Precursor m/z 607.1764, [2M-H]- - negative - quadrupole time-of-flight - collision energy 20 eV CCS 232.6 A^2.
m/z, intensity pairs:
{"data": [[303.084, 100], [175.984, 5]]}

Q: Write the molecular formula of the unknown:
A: C12H20N2O3S2
Q: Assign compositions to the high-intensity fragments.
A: 303.084 C12H19N2O3S2-; 175.984 C5H6NO2S2-
Q: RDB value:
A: 4
Q: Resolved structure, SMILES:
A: CNS(=O)(=O)c1csc(C(=O)NC(C)C(C)(C)C)c1
